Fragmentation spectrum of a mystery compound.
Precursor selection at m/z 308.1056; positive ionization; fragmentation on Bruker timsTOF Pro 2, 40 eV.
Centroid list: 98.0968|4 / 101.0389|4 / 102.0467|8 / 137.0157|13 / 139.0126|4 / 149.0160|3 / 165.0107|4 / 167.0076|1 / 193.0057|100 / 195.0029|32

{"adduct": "[M+H]+", "precursor_ion": "C16H19ClNO3+", "formula": "C16H18ClNO3", "rdbe": "8", "groups": "amide, benzene ring, morpholine, furan, aryl chloride", "smiles": "Cc1c(C(=O)N2CC(C)OC(C)C2)oc2c(Cl)cccc12"}
